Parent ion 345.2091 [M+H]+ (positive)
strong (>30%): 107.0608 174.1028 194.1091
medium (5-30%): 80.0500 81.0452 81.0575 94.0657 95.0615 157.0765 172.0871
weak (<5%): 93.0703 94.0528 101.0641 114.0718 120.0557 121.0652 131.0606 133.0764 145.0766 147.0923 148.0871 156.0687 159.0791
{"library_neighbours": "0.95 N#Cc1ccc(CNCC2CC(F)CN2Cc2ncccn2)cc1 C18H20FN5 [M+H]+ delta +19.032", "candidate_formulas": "C11H27ClF2N8 (+0.9 ppm), C19H25FN4O (+1.7 ppm), C15H30F2O6 (+2.3 ppm), C13H30ClFN4O3 (+8.1 ppm), C10H29ClN8O3 (-9.6 ppm); 32 CHNOPSFCl formulas within 10 ppm", "formula": "C19H25FN4O", "groups": "alcohol; tertiary amine; benzene ring; pyrrolidine; pyrimidine", "smiles": "CN(Cc1ccc(CO)cc1)CC1CC(F)CN1Cc1ncccn1", "name": "{4-[({[(2S,4S)-4-fluoro-1-[(pyrimidin-2-yl)methyl]pyrrolidin-2-yl]methyl}(methyl)amino)methyl]phenyl}methanol", "instrument": "Bruker timsTOF Pro 2", "collision_energy": "40 eV", "ccs": "178.7"}
